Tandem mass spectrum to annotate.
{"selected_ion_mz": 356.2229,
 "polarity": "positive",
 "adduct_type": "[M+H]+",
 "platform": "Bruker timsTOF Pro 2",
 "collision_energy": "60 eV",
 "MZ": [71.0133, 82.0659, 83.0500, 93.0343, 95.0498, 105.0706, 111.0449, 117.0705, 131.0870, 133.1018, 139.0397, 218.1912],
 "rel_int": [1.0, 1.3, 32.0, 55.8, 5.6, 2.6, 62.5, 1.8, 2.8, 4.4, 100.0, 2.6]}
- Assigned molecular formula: C22H29NO3
- Give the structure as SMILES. Cc1cc(CN2CCC(Cc3ccc(C(C)C)cc3)CC2)oc1C(=O)O
